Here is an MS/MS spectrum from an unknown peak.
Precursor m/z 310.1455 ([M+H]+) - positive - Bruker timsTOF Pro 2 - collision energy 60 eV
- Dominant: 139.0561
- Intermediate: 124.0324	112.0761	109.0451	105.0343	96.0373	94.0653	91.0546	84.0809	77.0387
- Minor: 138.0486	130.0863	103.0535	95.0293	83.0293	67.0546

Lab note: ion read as [M+H]+, so M = 310.1455 - 1.0073 = 309.1382 Da.
Mass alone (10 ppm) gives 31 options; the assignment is C16H20FNO4, error +1.9 ppm, RDBE 7.
Given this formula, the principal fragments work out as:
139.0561 C8H8FO+, loss of C8H13NO3
124.0324 C7H5FO+, loss of C9H16NO3
112.0761 C6H10NO+, loss of C10H11FO3
109.0451 C7H6F+, loss of C9H15NO4; fluorobenzyl
96.0373 C6H5F+, loss of C10H16NO4
84.0809 C5H10N+, loss of C11H11FO4; tetrahydropyridinium (piperidine type)
77.0387 C6H5+, loss of C10H16FNO4; phenyl
Structure: COc1ccc(CCC(=O)N2CCC(C(=O)O)CC2)cc1F (C16H20FNO4).
